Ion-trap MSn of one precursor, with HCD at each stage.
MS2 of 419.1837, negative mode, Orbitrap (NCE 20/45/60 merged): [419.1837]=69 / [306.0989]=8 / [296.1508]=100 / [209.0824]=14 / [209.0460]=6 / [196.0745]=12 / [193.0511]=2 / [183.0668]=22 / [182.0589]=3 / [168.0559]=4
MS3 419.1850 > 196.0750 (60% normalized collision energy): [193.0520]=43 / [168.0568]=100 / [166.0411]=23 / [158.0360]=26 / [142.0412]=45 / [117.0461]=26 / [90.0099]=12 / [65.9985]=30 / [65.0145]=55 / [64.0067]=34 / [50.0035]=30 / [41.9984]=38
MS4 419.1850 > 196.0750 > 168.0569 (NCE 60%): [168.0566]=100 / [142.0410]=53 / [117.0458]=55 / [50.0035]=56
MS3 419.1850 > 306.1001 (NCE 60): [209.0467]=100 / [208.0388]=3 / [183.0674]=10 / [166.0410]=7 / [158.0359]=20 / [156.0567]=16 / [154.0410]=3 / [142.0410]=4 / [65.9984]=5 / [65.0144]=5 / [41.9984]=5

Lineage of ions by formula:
C22H23N6O3- -(C11H15N2O3)-> C11H8N4- -(CH2N)-> C10H6N3-
C22H23N6O3- -(C6H11NO)-> C16H12N5O2-
Question: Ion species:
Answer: [M-H]-
Question: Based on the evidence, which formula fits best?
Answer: C22H24N6O3
Question: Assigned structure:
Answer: Nc1c(C(=O)NCc2ccco2)c2nc3ccccc3nc2n1CCN1CCOCC1
